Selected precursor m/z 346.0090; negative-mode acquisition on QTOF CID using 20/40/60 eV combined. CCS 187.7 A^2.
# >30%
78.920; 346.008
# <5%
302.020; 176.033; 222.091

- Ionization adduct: [M-H]-
- Anyone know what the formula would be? C16H14BrNO3
- Which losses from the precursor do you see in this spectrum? CO2 (carbon dioxide) to 302.020
- In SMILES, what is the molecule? Cc1ccc(C(=O)NCc2ccc(C(=O)O)cc2)c(Br)c1
